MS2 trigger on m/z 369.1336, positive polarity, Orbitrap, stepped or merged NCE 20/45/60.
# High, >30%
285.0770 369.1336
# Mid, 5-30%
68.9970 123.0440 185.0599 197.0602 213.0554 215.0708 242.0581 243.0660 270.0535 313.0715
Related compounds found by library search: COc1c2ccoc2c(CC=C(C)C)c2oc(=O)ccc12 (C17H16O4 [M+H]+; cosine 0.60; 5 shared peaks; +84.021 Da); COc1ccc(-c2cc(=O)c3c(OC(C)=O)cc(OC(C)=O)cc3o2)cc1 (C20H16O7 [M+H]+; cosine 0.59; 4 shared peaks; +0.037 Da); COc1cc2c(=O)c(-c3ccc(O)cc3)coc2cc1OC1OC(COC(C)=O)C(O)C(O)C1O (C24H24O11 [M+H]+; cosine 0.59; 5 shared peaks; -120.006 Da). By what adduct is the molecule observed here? [M+H]+. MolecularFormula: C21H20O6. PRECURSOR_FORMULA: C21H21O6+. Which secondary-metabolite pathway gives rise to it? Shikimates and Phenylpropanoids; Coumarins. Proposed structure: COc1c(CC=C(C)C)c(O)cc2oc(=O)c(-c3ccc(O)cc3O)cc12. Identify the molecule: Glycycoumarin. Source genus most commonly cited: Glycyrrhiza.
